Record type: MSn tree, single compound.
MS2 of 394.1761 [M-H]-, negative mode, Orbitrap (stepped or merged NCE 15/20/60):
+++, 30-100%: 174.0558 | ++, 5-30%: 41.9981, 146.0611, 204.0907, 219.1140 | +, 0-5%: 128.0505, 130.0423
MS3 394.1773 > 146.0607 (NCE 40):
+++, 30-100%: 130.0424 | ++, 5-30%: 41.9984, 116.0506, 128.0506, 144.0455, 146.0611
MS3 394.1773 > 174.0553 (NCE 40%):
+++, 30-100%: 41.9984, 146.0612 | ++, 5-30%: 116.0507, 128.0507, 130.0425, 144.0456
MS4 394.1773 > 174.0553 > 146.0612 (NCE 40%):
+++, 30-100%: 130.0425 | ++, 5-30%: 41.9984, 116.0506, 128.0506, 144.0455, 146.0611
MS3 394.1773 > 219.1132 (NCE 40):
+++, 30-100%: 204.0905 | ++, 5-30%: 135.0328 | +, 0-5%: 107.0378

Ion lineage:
C22H24N3O4- -(C13H16N2O3)-> C9H8NO-
C22H24N3O4- -(C12H16N2O2)-> C10H8NO2- -(CO)-> C9H8NO-
C22H24N3O4- -(C10H9NO2)-> C12H15N2O2-
FORMULA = C22H25N3O4
SMILES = COc1ccc(C(=O)N2CCCC2)cc1NC(=O)NC1c2ccccc2CC1O
